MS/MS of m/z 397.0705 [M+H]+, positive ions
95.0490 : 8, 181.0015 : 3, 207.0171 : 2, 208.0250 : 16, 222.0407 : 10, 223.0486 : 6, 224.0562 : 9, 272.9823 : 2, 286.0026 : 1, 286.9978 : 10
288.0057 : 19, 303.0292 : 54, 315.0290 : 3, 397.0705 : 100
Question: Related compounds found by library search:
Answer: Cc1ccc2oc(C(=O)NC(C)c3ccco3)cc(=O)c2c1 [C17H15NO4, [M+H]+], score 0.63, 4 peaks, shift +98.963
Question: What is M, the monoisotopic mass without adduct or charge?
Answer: 396.0636
Question: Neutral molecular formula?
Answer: C17H20N2O3S3
Question: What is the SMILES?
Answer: c1c(-c2nc(C(C)(C)C)cs2)csc1S(=O)(=O)NCc1ccc(C)o1
Question: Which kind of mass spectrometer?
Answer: Orbitrap ID-X
Question: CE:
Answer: stepped or merged NCE 15/20/30/60
